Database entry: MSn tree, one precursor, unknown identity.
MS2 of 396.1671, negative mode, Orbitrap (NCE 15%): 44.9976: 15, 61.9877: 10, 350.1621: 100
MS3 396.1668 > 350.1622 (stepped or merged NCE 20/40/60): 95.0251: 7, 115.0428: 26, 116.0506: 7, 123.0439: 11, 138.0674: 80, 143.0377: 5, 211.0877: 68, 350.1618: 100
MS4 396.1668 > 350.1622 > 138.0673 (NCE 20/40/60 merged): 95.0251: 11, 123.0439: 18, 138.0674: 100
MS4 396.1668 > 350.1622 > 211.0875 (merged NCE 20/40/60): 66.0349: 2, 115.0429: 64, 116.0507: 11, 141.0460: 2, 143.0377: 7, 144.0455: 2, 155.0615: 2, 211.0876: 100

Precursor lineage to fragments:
C20H22N5O4- -(CH2O2)-> C19H20N5O2- -(C13H12N2O)-> C6H8N3O-
C20H22N5O4- -(CH2O2)-> C19H20N5O2- -(C6H9N3O)-> C13H11N2O-
{"adduct": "[M+HCOO]-", "formula": "C19H21N5O2", "smiles": "c1cc2[nH]ccc2cc1C(=O)N1CCC(Oc2cncc(N(C)C)n2)C1"}
